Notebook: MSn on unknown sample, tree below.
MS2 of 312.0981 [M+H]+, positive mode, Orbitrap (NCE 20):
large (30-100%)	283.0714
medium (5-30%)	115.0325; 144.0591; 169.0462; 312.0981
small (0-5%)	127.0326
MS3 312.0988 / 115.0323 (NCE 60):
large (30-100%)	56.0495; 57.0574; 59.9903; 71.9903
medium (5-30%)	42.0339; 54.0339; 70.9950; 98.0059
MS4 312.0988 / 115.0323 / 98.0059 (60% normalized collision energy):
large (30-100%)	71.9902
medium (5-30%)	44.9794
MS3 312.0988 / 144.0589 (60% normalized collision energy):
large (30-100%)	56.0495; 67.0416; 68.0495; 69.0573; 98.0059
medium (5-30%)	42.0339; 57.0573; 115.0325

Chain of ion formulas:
C14H16F2N3OS+, minus C10H9F2NO gives C4H7N2S+, minus H3N gives C4H4NS+
C14H16F2N3OS+, minus C9H6F2O gives C5H10N3S+
1. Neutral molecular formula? C14H15F2N3OS
2. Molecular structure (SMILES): NCCc1c[nH]c(=S)n1C1COc2c(F)cc(F)cc2C1
3. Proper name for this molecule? Etamicastat
